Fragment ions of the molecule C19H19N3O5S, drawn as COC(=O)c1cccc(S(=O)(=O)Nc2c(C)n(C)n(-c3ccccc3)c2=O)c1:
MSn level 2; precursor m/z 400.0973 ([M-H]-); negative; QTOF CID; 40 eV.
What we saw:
dominant (above 30% of base peak):
135.045 [C8H7O2-], 199.007 [C8H7O4S-]
intermediate (5-30%):
121.030 [C7H5O2-], 151.040
minor (below 5%):
120.022
